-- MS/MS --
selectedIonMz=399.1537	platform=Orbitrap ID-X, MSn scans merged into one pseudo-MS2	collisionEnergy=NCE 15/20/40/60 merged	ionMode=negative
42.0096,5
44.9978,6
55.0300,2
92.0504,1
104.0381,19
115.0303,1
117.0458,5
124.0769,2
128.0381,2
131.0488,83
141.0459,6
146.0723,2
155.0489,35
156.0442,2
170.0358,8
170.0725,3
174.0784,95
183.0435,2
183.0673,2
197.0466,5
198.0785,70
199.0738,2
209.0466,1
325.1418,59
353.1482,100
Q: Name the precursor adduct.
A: [M+HCOO]-
Q: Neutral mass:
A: 354.1553
Q: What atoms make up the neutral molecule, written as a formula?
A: C16H18N8O2
Q: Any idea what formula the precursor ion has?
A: C17H19N8O4-
Q: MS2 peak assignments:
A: 353.1482 C16H17N8O2-; 174.0784 C8H8N5-; 170.0358 C9H4N3O-; 131.0488 C7H5N3-; 104.0381 C6H4N2-
Q: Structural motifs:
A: amide; benzene ring
Q: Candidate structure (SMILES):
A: Cn1nnnc1-c1cccc(NC(=O)c2cn(CC3(C)COC3)nn2)c1
